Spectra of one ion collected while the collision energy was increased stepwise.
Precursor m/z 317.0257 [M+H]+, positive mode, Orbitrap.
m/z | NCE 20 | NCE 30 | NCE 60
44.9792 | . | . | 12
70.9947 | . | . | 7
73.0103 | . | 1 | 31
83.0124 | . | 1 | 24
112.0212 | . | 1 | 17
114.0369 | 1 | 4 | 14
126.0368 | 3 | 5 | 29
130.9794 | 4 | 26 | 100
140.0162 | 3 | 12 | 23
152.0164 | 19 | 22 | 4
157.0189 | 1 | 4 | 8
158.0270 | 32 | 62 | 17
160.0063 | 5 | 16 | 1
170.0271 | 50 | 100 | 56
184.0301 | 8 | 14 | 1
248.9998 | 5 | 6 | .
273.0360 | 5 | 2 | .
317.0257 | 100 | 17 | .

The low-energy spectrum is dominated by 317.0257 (C11H13N2O5S2+), the high-energy spectrum by 130.9794 (C4H3O3S+).
1. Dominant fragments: 184.0301 C7H8N2O2S+, 170.0271 C7H8NO2S+, 160.0063 C5H6NO3S+, 158.0270 C6H8NO2S+, 152.0164 C7H6NOS+, 140.0162 C6H6NOS+, 130.9794 C4H3O3S+, 126.0368 C6H8NS+
2. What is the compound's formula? C11H12N2O5S2
3. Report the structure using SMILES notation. Cc1nc(CCNS(=O)(=O)c2ccoc2)sc1C(=O)O
4. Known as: 2-[2-(furan-3-sulfonamido)ethyl]-4-methyl-1,3-thiazole-5-carboxylic acid
